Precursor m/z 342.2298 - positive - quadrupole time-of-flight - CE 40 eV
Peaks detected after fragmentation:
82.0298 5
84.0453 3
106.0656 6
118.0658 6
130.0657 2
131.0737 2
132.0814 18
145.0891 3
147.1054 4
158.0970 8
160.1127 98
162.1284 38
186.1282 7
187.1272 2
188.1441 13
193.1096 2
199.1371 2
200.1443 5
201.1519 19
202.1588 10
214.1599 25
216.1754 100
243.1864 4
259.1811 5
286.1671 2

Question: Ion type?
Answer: [M+H]+
Question: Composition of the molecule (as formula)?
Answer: C19H27N5O
Question: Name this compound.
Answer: N-[1-(4-tert-butylphenyl)piperidin-4-yl]-1-methyl-1H-1,2,3-triazole-4-carboxamide
Question: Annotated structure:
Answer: Cn1cc(C(=O)NC2CCN(c3ccc(C(C)(C)C)cc3)CC2)nn1
